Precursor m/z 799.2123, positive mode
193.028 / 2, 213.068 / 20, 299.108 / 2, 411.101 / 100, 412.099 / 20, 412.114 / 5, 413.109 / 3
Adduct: [2M+Na]+
Formula: C16H21FN2O6S
Smiles: CS(=O)(=O)N1CCC(N(CC(=O)O)C(=O)COc2ccccc2F)CC1
Instrument: Bruker timsTOF Pro 2
Collision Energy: 20/40/60 eV combined
